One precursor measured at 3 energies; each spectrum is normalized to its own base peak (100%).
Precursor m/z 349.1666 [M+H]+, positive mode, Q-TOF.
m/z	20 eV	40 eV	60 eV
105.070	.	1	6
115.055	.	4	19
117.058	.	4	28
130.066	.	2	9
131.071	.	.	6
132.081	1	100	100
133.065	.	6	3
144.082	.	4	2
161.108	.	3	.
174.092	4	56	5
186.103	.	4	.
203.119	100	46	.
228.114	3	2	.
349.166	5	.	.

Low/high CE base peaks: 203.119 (C12H15N2O+) / 132.081 (C9H10N+).
Formula	C20H20N4O2
Smiles	CC(=O)Nc1cccc2c1CCN(Cc1noc(-c3ccccc3)n1)C2
